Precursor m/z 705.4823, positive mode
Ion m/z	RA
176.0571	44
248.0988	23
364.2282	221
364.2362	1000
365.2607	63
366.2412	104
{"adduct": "[2M+Na]+", "formula": "C21H31N3O", "fragments": "364.2362 C21H31N3NaO+", "instrument": "Bruker timsTOF Pro 2", "collision_energy": "40 eV"}
